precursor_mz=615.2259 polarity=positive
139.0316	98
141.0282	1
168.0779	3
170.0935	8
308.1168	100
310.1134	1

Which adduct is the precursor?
[2M+H]+
So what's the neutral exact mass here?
307.1088
Neutral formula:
C15H18ClN3O2
Identify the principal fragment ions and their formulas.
308.1168 C15H19ClN3O2+; 170.0935 C7H12N3O2+; 139.0316 C8H8Cl+
So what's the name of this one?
8-[(4-chloro-2-methylphenyl)methyl]-octahydro-1H-[1,4]diazino[1,2-a]pyrazine-3,4-dione
Molecular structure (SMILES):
Cc1cc(Cl)ccc1CN1CCN2C(=O)C(=O)NCC2C1
Instrument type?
Bruker timsTOF Pro 2
Collision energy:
40 eV
Collision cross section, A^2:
249.8
